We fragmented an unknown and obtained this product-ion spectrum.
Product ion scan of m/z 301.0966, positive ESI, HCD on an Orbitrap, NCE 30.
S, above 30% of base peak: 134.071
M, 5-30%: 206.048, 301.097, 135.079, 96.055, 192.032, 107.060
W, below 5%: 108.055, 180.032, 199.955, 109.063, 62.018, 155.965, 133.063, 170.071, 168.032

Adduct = [M+H]+
Formula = C14H13ClN6
Smiles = CN(c1ncc(C#N)cc1Cl)C1CN(c2cnccn2)C1
